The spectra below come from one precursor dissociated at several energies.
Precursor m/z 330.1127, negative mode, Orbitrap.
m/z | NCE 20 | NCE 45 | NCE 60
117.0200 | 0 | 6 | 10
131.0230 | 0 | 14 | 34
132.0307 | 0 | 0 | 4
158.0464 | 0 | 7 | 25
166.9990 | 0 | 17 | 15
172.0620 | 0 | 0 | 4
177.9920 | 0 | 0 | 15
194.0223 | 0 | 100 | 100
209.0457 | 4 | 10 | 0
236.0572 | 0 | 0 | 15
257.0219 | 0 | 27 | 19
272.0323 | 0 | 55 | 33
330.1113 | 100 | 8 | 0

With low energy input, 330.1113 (C16H17ClN5O-) is the prominent product ion; with high energy input, 194.0223 (C7H5ClN5-) is.
Adduct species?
[M-H]-
Empirical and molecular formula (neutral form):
C16H18ClN5O
In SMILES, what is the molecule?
Clc1nc(NCc2ccc(OC)cc2)c2ncn(C(C)C)c2n1
